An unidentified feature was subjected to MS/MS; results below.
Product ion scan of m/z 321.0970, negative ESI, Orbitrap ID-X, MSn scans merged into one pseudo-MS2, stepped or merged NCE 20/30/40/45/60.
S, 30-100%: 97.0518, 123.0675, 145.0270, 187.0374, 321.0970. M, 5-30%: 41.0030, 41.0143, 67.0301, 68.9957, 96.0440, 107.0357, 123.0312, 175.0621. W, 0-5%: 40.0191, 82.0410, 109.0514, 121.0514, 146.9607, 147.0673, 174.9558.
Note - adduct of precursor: [M-H]-. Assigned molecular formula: C15H13F3N4O. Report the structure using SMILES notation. Cc1nc(NCc2ccc(-c3cccc(C(F)(F)F)c3)o2)n[nH]1.
